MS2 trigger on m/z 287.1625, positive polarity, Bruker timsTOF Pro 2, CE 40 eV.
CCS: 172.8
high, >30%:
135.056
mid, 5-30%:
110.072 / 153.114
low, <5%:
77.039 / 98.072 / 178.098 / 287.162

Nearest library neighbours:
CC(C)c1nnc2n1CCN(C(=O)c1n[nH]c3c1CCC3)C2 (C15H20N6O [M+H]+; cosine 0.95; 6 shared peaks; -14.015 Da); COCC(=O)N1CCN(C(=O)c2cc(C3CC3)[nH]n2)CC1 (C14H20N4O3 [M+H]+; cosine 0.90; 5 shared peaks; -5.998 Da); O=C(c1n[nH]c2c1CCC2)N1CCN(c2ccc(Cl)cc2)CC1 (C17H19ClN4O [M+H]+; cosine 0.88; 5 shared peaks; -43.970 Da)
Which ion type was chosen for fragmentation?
[M+H]+
Formula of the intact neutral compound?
C14H18N6O
Note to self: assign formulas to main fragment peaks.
153.114 C7H13N4+, 135.056 C7H7N2O+, 110.072 C5H8N3+
What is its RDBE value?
9
Structure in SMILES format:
CCc1nnc2n1CCN(C(=O)c1n[nH]c3c1CCC3)C2
Known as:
7-{1H,4H,5H,6H-cyclopenta[c]pyrazole-3-carbonyl}-3-ethyl-5H,6H,7H,8H-[1,2,4]triazolo[4,3-a]pyrazine
